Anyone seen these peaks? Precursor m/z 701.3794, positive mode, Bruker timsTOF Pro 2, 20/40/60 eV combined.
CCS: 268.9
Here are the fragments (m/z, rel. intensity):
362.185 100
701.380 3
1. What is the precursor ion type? [2M+Na]+
2. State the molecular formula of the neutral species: C20H25N3O2
3. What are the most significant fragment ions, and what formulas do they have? 362.185 C20H25N3NaO2+
